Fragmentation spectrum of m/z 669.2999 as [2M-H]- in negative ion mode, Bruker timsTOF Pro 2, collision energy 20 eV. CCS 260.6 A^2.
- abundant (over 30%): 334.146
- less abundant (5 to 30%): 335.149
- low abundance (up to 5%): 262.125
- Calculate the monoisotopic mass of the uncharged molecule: 335.1533
- Determine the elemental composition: C18H22FNO4
- Elucidated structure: O=C(O)CCN(C(=O)C1CC1c1cccc(F)c1)C1CCOCC1
